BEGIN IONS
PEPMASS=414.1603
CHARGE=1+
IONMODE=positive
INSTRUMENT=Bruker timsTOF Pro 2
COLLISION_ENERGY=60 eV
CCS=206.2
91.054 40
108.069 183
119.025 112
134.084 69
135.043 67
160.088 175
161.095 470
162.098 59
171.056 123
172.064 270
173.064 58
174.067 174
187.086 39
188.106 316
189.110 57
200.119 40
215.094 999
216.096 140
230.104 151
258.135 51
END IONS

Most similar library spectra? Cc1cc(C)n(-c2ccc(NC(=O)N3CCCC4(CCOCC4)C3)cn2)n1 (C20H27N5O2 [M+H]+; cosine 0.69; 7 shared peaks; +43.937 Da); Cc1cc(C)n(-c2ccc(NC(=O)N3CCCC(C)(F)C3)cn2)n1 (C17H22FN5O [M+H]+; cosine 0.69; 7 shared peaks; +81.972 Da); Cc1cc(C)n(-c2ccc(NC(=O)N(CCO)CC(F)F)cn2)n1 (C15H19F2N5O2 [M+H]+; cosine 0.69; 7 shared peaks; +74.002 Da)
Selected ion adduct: [M+H]+
Anyone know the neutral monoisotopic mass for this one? 413.1522
What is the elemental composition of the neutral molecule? C20H23N5O3S
Fragment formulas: 230.104 C11H12N5O+, 215.094 C11H11N4O+, 160.088 C9H10N3+
What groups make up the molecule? sulfone; urea; benzene ring; pyridine; pyrazole
What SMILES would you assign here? Cc1cc(C)n(-c2ccc(NC(=O)NCCS(=O)(=O)Cc3ccccc3)cn2)n1
